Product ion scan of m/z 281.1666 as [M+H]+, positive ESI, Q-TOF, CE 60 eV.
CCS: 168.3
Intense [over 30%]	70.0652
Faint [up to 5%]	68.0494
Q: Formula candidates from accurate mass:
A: C17H25ClO (-0.2 ppm), C15H21FN2O2 (+2.2 ppm), C8H18F2N8O (+7.7 ppm); 13 CHNOPSFCl formulas within 10 ppm
Q: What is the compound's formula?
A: C15H21FN2O2
Q: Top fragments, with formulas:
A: 70.0652 C4H8N+, 68.0494 C4H6N+
Q: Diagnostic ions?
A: 70.0652 = pyrrolinium (proline/pyrrolidine immonium)
Q: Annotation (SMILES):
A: C(NC(=O)C1CCCN1)C(CC)Oc1ccccc1F
